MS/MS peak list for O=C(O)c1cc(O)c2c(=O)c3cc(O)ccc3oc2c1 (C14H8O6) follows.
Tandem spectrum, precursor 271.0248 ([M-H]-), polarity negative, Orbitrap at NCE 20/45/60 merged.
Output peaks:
91.019  0.23 | 143.050  0.13 | 171.045  0.19 | 183.045  0.16 "C12H7O2-" | 199.039  0.16 "C12H7O3-" | 227.034  1.00 "C13H7O4-" | 271.023  0.87 "C14H7O6-"
